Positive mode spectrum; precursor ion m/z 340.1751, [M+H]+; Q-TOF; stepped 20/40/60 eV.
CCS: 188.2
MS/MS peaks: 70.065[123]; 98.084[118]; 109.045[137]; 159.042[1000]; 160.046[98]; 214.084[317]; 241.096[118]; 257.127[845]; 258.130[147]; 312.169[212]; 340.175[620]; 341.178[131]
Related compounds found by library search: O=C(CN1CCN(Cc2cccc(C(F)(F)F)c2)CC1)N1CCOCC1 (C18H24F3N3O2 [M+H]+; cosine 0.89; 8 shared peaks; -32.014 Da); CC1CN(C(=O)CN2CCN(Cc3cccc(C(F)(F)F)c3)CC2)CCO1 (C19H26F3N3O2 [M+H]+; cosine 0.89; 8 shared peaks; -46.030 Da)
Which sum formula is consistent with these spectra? C16H20F3N5
Peak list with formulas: 257.127 C13H16F3N2+; 214.084 C11H11F3N+; 159.042 C8H6F3+; 109.045 C7H6F+; 70.065 C4H8N+
Functional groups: tertiary amine; benzene ring; piperazine; trifluoromethyl
What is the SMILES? Cn1nncc1CN1CCN(Cc2ccc(C(F)(F)F)cc2)CC1
